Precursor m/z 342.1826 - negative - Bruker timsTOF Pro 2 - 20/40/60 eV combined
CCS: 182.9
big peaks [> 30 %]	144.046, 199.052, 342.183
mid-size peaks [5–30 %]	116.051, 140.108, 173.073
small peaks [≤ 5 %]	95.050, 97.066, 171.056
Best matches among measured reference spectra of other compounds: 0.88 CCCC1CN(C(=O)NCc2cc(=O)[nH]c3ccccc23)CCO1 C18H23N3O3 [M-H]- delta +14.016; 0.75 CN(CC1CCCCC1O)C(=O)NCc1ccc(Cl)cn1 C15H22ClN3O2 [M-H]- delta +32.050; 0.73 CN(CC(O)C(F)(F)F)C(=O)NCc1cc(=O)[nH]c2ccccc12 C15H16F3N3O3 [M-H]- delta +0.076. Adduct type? [M-H]-. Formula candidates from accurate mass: C19H25N3O3 (+0.8 ppm), C12H25N9OS (-1.2 ppm), C14H28F3N3OS (-1.9 ppm), C13H27F2N3O5 (-5.8 ppm), C14H23F2N7O (-9.7 ppm); 38 CHNOPSFCl formulas within 10 ppm. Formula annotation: C19H25N3O3. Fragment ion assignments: 199.052 C11H7N2O2-, 173.073 C10H9N2O-, 144.046 C9H6NO-. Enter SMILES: CN(CC1CCCCC1O)C(=O)NCc1cc(=O)[nH]c2ccccc12.
